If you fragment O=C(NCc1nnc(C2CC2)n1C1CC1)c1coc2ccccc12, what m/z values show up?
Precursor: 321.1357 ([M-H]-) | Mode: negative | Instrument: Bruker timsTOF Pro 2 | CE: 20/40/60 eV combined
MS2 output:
+++ [>30%]	117.0348 [C8H5O-]; 321.1364 [C18H17N4O2-]
++ [5-30%]	203.0954 [C10H11N4O-]; 281.1049 [C15H13N4O2-]
+ [<5%]	278.1319
